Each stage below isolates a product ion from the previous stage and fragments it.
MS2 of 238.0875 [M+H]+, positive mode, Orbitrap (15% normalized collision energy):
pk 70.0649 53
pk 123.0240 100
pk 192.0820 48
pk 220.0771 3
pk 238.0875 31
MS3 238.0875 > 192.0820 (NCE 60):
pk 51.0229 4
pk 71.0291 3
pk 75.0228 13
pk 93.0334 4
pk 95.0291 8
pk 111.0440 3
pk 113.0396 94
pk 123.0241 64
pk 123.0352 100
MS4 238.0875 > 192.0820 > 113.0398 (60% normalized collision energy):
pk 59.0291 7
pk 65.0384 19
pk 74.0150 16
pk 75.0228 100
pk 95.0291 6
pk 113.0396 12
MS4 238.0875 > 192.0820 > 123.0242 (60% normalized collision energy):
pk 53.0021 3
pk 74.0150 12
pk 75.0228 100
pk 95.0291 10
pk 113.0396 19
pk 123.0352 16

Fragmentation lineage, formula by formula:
C12H13FNO3+ -(CH2O2)-> C11H11FNO+ -(C4H7N)-> C7H4FO+
- Determine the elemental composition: C12H12FNO3
- Structure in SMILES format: O=C(O)C1CCCN1C(=O)c1ccc(F)cc1
